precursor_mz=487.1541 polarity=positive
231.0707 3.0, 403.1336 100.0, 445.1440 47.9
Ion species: [M+H]+
Which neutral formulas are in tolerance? C16H25ClF6N4O4 (-0.1 ppm), C25H22N6O3S (-1.2 ppm), C11H24F5N10O2PS (+1.2 ppm), C20H25F3N6OS2 (-3.1 ppm), C19H28Cl2N8OS (-3.2 ppm); 198 CHNOPSFCl formulas within 5 ppm
MolecularFormula: C25H22N6O3S
DBE: 18
Please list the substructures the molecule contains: amide, thioether, benzene ring, pyrazole
Structure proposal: CCSc1nnc2c(n1)OC(c1cn(C(C)=O)nc1-c1ccccc1)N(C(C)=O)c1ccccc1-2
Instrument: Orbitrap ID-X
Which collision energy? NCE 30%
